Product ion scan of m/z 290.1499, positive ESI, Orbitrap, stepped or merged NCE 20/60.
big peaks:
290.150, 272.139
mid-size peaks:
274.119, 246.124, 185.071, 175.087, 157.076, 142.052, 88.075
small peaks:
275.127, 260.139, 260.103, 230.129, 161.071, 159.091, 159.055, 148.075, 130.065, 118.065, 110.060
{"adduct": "[M+H]+", "neutral_mass": "289.1426", "precursor_ion": "C15H20N3O3+", "neutral_losses": "H2O (water) to 272.139", "formula": "C15H19N3O3", "rdbe": "8", "smiles": "Cc1cc(C(C)O)c2nc(N3CCOCC3)cc(=O)n2c1"}
